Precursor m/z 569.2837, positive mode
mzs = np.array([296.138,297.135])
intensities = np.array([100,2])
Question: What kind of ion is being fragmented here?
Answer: [2M+Na]+
Question: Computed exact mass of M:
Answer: 273.1477
Question: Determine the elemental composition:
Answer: C15H19N3O2
Question: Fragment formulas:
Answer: 296.138 C15H19N3NaO2+
Question: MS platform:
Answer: Bruker timsTOF Pro 2
Question: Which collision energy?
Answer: 20/40/60 eV combined
Question: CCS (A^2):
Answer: 236.0
